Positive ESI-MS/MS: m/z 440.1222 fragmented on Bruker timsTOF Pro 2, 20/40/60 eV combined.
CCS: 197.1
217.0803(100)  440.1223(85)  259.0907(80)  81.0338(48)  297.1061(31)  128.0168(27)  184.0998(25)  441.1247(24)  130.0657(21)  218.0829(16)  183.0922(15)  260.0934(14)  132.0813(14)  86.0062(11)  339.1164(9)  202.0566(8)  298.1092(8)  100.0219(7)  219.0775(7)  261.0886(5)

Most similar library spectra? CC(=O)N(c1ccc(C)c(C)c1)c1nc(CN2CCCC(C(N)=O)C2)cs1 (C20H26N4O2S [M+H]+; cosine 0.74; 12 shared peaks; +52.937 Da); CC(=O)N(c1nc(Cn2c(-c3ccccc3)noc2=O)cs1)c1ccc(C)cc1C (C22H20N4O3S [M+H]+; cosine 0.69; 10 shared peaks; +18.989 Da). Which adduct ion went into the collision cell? [M+H]+. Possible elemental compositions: C13H23F2NO13 (+2.7 ppm), C21H21N5O2S2 (+2.9 ppm), C24H22ClNO5 (-8.5 ppm), C17H22F4N3O2PS (+9.7 ppm); 250 CHNOPSFCl formulas within 10 ppm. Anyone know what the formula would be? C21H21N5O2S2. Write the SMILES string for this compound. CCc1ccccc1N(C(C)=O)c1nc(CSc2nncn2Cc2ccco2)cs1.
